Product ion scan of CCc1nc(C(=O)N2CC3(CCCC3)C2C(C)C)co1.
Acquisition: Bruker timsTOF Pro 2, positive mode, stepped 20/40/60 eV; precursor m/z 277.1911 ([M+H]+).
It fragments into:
124.040=100 [C6H6NO2+]  153.067=46 [C7H9N2O2+]  141.067=19 [C6H9N2O2+]  96.046=17 [C5H6NO+]  277.192=14 [C16H25N2O2+]  81.071=11 [C6H9+]
95.087=9 [C7H11+]  137.133=6 [C10H17+]
Ion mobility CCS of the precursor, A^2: 166.7
